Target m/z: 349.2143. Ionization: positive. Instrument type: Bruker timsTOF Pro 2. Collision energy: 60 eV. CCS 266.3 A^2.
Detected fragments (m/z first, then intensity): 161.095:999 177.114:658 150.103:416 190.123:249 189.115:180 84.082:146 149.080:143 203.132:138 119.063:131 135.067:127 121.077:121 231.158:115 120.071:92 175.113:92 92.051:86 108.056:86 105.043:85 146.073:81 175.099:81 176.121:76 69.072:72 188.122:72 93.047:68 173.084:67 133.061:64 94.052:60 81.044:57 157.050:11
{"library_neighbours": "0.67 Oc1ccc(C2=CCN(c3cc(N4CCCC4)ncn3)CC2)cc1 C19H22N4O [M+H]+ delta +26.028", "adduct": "[M+H]+", "formula": "C20H24N6", "rdbe": "12", "smiles": "C1CCN(c2cc(NCC3CC3)ncn2)C1Cn1cnc2ccccc21"}
